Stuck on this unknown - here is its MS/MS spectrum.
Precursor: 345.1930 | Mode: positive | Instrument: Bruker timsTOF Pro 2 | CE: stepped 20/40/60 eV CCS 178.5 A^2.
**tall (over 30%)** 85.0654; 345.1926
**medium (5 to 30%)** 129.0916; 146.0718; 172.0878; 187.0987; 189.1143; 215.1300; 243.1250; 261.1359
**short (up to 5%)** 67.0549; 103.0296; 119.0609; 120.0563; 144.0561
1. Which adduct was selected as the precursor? [M+H]+
2. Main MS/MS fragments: 261.1359 C13H17N4O2+; 215.1300 C12H15N4+; 85.0654 C5H9O+
3. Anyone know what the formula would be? C18H24N4O3
4. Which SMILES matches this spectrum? CC(OCC1CCCO1)C(=O)N1CCN(c2cc(C#N)ccn2)CC1
